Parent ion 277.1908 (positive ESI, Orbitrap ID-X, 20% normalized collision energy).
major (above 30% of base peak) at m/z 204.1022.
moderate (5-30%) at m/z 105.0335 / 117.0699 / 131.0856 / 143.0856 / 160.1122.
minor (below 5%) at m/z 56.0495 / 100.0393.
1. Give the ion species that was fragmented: [M+H]+
2. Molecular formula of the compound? C16H24N2O2
3. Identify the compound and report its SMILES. CC(C)(C)OC(=O)N1CCC(N)(c2ccccc2)CC1
